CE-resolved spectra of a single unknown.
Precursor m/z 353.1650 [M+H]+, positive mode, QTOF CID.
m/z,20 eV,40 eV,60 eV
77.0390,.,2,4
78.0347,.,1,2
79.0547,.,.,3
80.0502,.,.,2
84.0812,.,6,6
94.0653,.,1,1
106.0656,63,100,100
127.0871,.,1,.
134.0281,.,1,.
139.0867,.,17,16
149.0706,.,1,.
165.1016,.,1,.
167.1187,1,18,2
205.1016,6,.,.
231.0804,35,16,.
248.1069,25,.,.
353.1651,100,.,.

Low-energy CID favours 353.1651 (C16H25N4O3S+), whereas high-energy CID favours 106.0656 (C7H8N+).
Question: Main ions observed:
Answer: 248.1069 C9H18N3O3S+, 231.0804 C9H15N2O3S+, 167.1187 C9H15N2O+, 139.0867 C7H11N2O+, 106.0656 C7H8N+
Question: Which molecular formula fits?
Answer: C16H24N4O3S
Question: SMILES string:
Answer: O=C(NCCc1ccncc1)N1CCCC(N2CCCS2(=O)=O)C1
